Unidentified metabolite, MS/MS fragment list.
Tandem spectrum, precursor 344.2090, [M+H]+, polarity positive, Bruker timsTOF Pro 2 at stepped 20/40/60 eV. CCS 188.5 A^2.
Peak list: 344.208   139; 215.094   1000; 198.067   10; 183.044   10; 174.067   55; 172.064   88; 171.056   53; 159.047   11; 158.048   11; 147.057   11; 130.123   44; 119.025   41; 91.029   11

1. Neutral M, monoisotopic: 343.2008
2. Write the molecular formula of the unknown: C18H25N5O2
3. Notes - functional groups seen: alcohol, urea, pyridine, pyrrolidine, pyrazole
4. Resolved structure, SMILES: n1(-c2ccc(NC(=O)N3CCCC3(CC)CO)cn2)nc(C)cc1C
